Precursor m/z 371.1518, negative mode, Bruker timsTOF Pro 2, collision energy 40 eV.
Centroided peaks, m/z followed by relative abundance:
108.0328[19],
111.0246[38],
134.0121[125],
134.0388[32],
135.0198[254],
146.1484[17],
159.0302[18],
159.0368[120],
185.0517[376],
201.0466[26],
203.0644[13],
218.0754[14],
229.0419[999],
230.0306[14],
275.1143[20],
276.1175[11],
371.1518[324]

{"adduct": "[M-H]-", "precursor_ion": "C19H20FN4O3-", "formula": "C19H21FN4O3", "rdbe": "11", "smiles": "O=C(Nc1ccc(Oc2cccc(F)c2)nc1)N1CCN2CCOCC2C1"}
